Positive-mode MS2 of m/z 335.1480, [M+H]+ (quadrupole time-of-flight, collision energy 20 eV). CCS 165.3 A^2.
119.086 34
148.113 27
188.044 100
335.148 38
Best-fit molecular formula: C17H17F3N4. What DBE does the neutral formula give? 10. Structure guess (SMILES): Cc1cc(C)cc(CNCc2nnc3ccc(C(F)(F)F)cn23)c1.
